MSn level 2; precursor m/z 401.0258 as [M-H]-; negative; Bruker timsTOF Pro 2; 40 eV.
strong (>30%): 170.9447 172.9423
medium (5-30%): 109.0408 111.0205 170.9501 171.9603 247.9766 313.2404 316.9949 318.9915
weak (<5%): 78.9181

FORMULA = C17H15BrN4O3
FRAGMENTS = 316.9949 C14H10BrN2O2-, 170.9447 C6H4BrO-, 109.0408 C5H5N2O-
DIAGNOSTIC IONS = 78.9181 = bromide
SMILES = n1c(C)noc1C(C)NC(=O)c1ccc(Oc2ccc(Br)cc2)nc1
